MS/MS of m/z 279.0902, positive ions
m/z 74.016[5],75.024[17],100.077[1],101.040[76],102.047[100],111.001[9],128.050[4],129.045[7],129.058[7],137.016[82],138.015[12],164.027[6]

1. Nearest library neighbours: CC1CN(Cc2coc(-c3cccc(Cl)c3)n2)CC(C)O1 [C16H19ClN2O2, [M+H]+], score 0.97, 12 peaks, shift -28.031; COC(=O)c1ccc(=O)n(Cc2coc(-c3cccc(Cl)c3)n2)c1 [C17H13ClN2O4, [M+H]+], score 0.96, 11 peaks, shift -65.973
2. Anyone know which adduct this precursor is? [M+H]+
3. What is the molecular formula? C14H15ClN2O2
4. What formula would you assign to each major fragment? 129.058 C9H7N+, 111.001 C6H4Cl+, 75.024 C6H3+
5. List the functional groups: tertiary amine, benzene ring, morpholine, aryl chloride
6. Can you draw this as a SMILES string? Clc1cccc(-c2nc(CN3CCOCC3)co2)c1
7. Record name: 4-{[2-(3-chlorophenyl)-1,3-oxazol-4-yl]methyl}morpholine
8. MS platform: Bruker timsTOF Pro 2
9. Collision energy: 60 eV
10. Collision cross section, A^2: 166.1
